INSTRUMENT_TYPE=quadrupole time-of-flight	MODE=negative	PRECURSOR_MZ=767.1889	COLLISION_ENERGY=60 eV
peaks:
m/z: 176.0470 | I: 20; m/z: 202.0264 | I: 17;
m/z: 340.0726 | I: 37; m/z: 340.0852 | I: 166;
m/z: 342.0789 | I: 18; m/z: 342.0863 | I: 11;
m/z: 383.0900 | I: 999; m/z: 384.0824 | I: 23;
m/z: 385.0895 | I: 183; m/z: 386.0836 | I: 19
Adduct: [2M-H]-
Formula: C19H17ClN4O3
Precursor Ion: C38H33Cl2N8O6-
Groups: amide, benzene ring, pyridine, pyrimidine, aryl chloride
Smiles: Cc1cc(C(=O)NCC2(c3ccccc3Cl)CC2)nc2nc(O)[nH]c(=O)c12
